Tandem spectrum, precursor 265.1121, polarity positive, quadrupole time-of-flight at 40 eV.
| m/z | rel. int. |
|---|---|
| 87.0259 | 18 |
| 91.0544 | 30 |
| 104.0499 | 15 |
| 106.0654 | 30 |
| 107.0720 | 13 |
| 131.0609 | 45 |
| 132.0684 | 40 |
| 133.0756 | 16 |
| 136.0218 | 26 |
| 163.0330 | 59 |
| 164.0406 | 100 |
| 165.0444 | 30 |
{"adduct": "[M+H]+", "neutral_mass": "264.1045", "precursor_ion": "C12H17N4OS+", "fragments": "91.0544 C7H7+, 87.0259 C4H7S+", "formula": "C12H16N4OS", "rdbe": "7", "groups": "alcohol; thioether; benzene ring", "smiles": "Cc1ccc(-n2nnnc2SCC(C)(C)O)cc1"}
